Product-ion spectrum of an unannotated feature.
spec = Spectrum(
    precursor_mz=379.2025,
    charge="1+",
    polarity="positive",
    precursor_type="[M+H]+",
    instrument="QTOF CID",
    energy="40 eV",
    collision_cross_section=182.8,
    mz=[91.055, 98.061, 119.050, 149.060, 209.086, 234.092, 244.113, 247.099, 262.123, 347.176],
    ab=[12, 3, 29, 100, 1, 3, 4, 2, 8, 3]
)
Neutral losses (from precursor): CH4O (methanol) to 347.176
Molecular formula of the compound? C23H26N2O3
Proposed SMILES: COCc1ccccc1C(=O)N1CC(CCN2CCCC2=O)c2ccccc21
